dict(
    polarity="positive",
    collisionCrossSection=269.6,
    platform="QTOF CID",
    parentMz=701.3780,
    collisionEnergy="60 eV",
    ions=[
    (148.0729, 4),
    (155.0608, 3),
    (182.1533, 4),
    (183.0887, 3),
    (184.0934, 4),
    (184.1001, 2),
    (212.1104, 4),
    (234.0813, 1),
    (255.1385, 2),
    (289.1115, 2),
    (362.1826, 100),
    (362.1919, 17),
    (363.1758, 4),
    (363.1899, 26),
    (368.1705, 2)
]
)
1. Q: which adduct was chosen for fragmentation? [2M+Na]+
2. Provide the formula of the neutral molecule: C20H25N3O2
3. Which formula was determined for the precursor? C40H50N6NaO4+
4. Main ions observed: 155.0608 C10H7N2+; 148.0729 C7H11NNaO+
5. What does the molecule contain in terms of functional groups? amide; benzene ring; pyridine; piperidine
6. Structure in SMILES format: Cc1ccccc1OCC(=O)N(C)C1CCN(c2ccccn2)CC1
7. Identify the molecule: N-methyl-2-(2-methylphenoxy)-N-[1-(pyridin-2-yl)piperidin-4-yl]acetamide
